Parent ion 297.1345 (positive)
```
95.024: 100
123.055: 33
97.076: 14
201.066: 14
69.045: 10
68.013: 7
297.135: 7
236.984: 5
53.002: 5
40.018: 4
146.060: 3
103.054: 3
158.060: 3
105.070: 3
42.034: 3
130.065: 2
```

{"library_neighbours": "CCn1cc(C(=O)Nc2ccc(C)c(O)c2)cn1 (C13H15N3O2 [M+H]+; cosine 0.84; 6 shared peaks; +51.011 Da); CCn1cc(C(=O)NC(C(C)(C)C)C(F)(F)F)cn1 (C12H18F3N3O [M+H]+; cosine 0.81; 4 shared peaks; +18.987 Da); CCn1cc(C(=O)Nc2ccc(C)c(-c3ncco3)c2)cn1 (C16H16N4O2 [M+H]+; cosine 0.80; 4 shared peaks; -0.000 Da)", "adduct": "[M+H]+", "formula": "C16H16N4O2", "fragments": "123.055 C6H7N2O+; 97.076 C5H9N2+; 95.024 C4H3N2O+", "smiles": "CCn1cc(C(=O)Nc2cc(-c3ncco3)ccc2C)cn1", "instrument": "Orbitrap ID-X, MSn scans merged into one pseudo-MS2", "collision_energy": "merged NCE 20/30/40/45/60"}
